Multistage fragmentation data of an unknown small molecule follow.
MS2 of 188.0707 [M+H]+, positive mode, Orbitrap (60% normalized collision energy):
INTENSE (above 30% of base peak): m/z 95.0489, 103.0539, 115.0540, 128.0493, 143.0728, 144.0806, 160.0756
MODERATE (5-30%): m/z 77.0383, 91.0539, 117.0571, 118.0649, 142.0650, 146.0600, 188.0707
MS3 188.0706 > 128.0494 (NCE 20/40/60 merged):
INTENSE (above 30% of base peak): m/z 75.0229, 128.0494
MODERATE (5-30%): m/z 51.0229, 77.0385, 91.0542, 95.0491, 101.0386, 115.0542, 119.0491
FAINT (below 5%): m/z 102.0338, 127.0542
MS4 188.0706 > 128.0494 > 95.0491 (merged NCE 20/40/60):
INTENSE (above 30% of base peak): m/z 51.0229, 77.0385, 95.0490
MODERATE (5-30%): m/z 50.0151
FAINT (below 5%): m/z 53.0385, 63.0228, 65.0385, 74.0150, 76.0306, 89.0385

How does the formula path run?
C11H10NO2+ -(C2H4O2)-> C9H6N+
Formula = C11H9NO2
Smiles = Cc1cc(C(=O)O)c2ccccc2n1
